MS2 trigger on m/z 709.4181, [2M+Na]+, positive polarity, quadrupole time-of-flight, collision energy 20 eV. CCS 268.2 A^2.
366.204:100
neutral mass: 343.2147
formula: C21H29NO3
